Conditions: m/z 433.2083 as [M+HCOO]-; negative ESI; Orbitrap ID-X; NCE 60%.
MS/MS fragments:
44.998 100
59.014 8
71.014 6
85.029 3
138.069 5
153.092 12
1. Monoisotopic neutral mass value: 388.2097
2. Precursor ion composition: C20H33O10-
3. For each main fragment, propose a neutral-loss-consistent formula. 153.092 C9H13O2-, 59.014 C2H3O2-, 44.998 CHO2-
4. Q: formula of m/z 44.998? CHO2-
5. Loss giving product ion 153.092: C11H20O8
6. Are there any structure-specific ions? 59.014 = acetate or sugar cross-ring ion
7. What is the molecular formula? C19H32O8
8. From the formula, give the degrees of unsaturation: 4
9. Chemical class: Fatty acyl glycosides
10. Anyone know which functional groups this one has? ketone, alcohol, glycoside
11. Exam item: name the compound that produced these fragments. Dihydroroseoside
12. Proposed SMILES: C1(=O)CC(C)C(O)(C=CC(C)OC2OC(CO)C(O)C(O)C2O)C(C)(C)C1
